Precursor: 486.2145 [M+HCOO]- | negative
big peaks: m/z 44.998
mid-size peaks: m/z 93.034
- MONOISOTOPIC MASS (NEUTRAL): 441.2165
- Formula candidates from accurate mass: C26H27N5O2 (-0.4 ppm), C20H32ClF4N3O (-1.6 ppm), C20H33Cl2N7 (-2.6 ppm), C23H28FN5O3 (-3.0 ppm), C25H32ClN3O2 (-4.6 ppm); 51 CHNOPSFCl formulas within 5 ppm
- Formula: C26H27N5O2
- How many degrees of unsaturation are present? 16
- Annotated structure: OC(COc1ccccc1)CN1CCN(c2nc(-c3cccnc3)nc3ccccc23)CC1
- MS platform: Orbitrap ID-X
- Collision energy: merged NCE 15/20/60
